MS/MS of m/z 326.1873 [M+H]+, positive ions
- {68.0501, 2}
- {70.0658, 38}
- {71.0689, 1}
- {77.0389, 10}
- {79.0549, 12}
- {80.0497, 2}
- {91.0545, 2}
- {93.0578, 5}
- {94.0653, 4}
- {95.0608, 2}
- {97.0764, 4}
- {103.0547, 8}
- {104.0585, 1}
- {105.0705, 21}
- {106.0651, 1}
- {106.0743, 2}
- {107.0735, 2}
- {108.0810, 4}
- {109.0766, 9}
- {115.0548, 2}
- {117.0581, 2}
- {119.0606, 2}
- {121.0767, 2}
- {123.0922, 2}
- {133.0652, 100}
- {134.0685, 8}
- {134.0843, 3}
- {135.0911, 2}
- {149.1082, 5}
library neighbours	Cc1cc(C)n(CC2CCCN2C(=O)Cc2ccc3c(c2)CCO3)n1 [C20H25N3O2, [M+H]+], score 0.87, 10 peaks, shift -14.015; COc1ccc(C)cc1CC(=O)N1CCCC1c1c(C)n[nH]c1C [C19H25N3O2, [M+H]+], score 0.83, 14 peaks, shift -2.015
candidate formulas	C16H24FN3O3 (-0.4 ppm), C11H25ClFN7O (+2.2 ppm), C19H23N3O2 (+3.1 ppm); 27 CHNOPSFCl formulas within 10 ppm
formula	C19H23N3O2
fragments	133.0652 C9H9O+; 109.0766 C6H9N2+; 105.0705 C8H9+; 103.0547 C8H7+; 93.0578 C6H7N+; 79.0549 C6H7+; 77.0389 C6H5+; 70.0658 C4H8N+
diagnostic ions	77.0389 = phenyl; 70.0658 = pyrrolinium (proline/pyrrolidine immonium)
smiles	Cc1n[nH]c(C)c1C1CCCN1C(=O)Cc1ccc2c(c1)CCO2
name	2-(2,3-dihydro-1-benzofuran-5-yl)-1-[2-(3,5-dimethyl-1H-pyrazol-4-yl)pyrrolidin-1-yl]ethan-1-one
instrument	Bruker timsTOF Pro 2
collision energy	60 eV
ccs	179.8
